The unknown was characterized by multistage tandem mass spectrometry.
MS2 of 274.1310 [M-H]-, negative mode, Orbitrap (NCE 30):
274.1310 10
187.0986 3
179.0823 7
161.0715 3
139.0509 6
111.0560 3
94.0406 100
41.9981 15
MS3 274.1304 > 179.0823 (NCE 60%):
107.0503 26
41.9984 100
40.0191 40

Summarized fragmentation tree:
C13H16N5O2- -(C4H5N3)-> C9H11N2O2-
Question: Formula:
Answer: C13H17N5O2
Question: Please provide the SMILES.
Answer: OC1CC(c2nc(C)no2)CC1CNc1cnccn1
